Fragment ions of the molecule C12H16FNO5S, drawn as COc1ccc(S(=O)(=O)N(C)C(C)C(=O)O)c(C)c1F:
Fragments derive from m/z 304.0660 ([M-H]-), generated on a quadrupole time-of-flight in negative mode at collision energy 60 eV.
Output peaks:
BIG PEAKS | 89.041 / 104.028 / 119.050 [C8H7O-] / 124.033 [C7H5FO-] / 152.052
MID-SIZE PEAKS | 91.056 / 139.057 [C8H8FO-] / 140.029
CCS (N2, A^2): 167.0
